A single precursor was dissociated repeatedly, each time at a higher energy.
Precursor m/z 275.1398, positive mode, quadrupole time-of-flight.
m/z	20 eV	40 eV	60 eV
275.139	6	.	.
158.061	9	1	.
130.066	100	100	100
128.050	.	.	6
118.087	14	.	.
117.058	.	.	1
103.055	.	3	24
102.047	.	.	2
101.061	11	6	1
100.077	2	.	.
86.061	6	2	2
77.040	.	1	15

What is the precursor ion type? [M+H]+. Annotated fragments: 130.066 C9H8N+; 118.087 C5H12NO2+; 101.061 C5H9O2+; 77.040 C6H5+. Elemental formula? C15H18N2O3. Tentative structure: N(CCCC(=O)OC)C(=O)Cc1c[nH]c2ccccc12. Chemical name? methyl 4-[2-(1H-indol-3-yl)acetamido]butanoate.
